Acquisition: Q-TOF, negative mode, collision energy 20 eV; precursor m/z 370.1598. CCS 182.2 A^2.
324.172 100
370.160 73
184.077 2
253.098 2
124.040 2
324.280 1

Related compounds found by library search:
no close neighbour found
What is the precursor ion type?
[M-H]-
exact_mass_neutral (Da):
371.1667
Formula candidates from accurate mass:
C20H25N3O2S (+0.9 ppm), C18H27FNO4P (+2.4 ppm), C14H27F2N3O4S (-5.3 ppm), C18H24F3N3S (+7.5 ppm); 71 CHNOPSFCl formulas within 10 ppm
Chemical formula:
C20H25N3O2S
Major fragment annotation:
324.172 C19H22N3O2-
How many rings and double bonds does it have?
10
What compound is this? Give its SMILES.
C(CC(=O)N1CSCC1C(=O)N1CCCC1)Cc1c[nH]c2ccccc12
